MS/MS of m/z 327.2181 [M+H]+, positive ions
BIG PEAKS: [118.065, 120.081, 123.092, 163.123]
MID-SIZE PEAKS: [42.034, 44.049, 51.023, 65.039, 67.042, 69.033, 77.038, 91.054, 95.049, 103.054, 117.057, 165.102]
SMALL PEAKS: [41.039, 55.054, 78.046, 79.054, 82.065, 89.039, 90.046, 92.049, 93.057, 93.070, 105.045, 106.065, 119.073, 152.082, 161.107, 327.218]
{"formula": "C19H26N4O", "groups": "amide, aniline nitrogen, benzene ring, piperazine, pyrazole", "smiles": "Cc1n[nH]c(C)c1C(C)CC(=O)N1CCN(c2ccccc2)CC1", "instrument": "Orbitrap ID-X, MSn scans merged into one pseudo-MS2", "collision_energy": "stepped or merged NCE 20/30/40/60"}
